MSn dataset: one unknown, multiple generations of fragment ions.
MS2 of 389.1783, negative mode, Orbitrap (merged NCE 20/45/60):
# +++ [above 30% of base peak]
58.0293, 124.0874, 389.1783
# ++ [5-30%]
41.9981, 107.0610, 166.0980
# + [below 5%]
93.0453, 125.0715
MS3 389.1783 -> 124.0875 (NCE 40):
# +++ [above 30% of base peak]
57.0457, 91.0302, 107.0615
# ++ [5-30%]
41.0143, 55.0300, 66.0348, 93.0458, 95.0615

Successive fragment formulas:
C23H22FN4O- -(C17H12FNO)-> C6H10N3-
Ion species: [M-H]-
Identify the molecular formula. C23H23FN4O
What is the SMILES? Cn1cc(CCNC(=O)CCc2c(-c3ccccc3)[nH]c3ccc(F)cc23)cn1
